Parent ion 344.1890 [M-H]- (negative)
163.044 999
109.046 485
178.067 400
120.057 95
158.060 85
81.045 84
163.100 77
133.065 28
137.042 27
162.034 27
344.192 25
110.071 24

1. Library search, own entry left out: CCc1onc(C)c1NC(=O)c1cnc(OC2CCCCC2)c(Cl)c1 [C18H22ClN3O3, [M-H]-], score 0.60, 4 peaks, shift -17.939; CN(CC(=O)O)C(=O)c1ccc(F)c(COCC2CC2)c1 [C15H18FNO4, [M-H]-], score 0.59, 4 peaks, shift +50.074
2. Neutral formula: C18H24FN5O
3. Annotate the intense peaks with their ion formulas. 158.060 C10H8NO-, 120.057 C6H6N3-, 109.046 C7H6F-
4. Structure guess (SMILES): C(C)(NC(=O)N1CCC(c2nncn2C)CC1)c1ccc(C)c(F)c1
5. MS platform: Bruker timsTOF Pro 2
6. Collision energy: 40 eV
7. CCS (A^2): 183.4
